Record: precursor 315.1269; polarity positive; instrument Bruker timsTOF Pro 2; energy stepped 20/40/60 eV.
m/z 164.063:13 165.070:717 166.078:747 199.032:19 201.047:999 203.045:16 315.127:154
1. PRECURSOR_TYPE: [M+H]+
2. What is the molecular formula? C18H19ClN2O
3. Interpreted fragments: 201.047 C13H10Cl+, 166.078 C13H10+, 165.070 C13H9+
4. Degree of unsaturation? 10
5. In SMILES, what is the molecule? O=C(NC(c1ccccc1)c1cccc(Cl)c1)C1CCNC1
